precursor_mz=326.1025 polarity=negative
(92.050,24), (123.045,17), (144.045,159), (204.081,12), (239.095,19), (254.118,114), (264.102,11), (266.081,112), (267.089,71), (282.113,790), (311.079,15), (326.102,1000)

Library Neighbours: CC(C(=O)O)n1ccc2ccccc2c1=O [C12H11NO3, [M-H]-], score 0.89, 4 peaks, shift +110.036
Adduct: [M-H]-
Neutral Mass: 327.1107
Candidate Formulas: C13H18ClN5O3 (-0.1 ppm), C11H14FN7O4 (+2.0 ppm), C18H17NO5 (-2.7 ppm), C9H19FN5O5P (-3.1 ppm); 27 CHNOPSFCl formulas within 5 ppm
Formula: C18H17NO5
Class: Cinnamic acids and derivatives / Cinnamic acid amides
Smiles: O(C)c1ccc(C=CC(=O)Nc2ccccc2C(=O)O)cc1OC
Name: tranilast
Instrument: Orbitrap ID-X
Collision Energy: 20% (normalized)
